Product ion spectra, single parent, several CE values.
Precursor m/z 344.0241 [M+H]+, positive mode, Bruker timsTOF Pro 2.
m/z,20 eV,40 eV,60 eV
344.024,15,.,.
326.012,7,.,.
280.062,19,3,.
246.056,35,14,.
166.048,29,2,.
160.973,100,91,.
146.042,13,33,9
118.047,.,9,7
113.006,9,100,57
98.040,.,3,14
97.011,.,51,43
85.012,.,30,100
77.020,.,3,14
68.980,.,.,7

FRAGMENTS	166.048 C6H7F3NO+; 146.042 C6H6F2NO+; 77.020 C3H3F2+
FORMULA	C11H12F3NO4S2
SMILES	Cc1ccc(S(=O)(=O)N2CCC(C(=O)O)(C(F)(F)F)C2)s1
